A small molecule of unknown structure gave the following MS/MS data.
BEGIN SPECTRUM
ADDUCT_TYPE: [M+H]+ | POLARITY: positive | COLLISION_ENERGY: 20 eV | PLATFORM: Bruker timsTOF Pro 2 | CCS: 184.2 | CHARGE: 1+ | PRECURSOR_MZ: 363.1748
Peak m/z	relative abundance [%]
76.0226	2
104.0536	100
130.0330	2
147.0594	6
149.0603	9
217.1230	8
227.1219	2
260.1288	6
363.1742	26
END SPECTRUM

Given [M+H]+, one obtains M = 363.1748 - 1.0073 = 362.1675 Da.
71 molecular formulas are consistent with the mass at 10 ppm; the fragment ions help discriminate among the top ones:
C16H27FN2O4S -0.1 ppm, 90%
C12H26N8OS2 +1.2 ppm, 96%
C19H26N2O3S +3.1 ppm, 100%
C17H23FN6S -3.8 ppm, 94%
C9H24F2N8O3S +4.2 ppm, 89%
Preferred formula C19H26N2O3S -- +3.1 ppm, RDBE 8, strongest fragment support.
Here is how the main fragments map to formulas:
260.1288 C15H18NO3+, loss of C4H9NS
217.1230 C14H17O2+, loss of C5H10N2OS
149.0603 C9H9O2+, loss of C10H18N2OS
147.0594 C5H11N2OS+, loss of C14H16O2
104.0536 C4H10NS+, loss of C15H17NO3
Explained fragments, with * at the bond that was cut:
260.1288 *C(=O)NCC1(c2ccc3c(c2)OCCO3)CCCC1
217.1230 *CC1(c2ccc3c(c2)OCCO3)CCCC1
147.0594 *NC(=O)N1CCSCC1
104.0536 *N1CCSCC1
On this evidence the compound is N-{[1-(2,3-dihydro-1,4-benzodioxin-6-yl)cyclopentyl]methyl}thiomorpholine-4-carboxamide (C19H26N2O3S), SMILES O=C(NCC1(c2ccc3c(c2)OCCO3)CCCC1)N1CCSCC1.
